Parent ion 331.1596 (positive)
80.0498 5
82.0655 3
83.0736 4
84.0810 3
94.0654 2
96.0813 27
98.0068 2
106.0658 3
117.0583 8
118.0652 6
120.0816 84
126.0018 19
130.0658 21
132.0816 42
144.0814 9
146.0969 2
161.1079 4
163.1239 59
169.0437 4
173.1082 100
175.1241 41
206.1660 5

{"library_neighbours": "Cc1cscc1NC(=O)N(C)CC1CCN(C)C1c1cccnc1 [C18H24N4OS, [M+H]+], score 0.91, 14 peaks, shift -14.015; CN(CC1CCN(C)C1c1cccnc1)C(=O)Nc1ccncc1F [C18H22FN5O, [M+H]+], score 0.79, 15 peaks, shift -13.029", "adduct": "[M+H]+", "candidate_formulas": "C13H25ClF2N2O3 (+0.4 ppm), C17H22N4OS (+2.7 ppm), C16H27ClN2OS (-2.8 ppm); 46 CHNOPSFCl formulas within 10 ppm", "formula": "C17H22N4OS", "groups": "tertiary amine; urea; pyridine; pyrrolidine; thiophene", "smiles": "CN(CC1CCN(C)C1c1cccnc1)C(=O)Nc1ccsc1", "instrument": "Bruker timsTOF Pro 2", "collision_energy": "40 eV", "ccs": "180.8"}
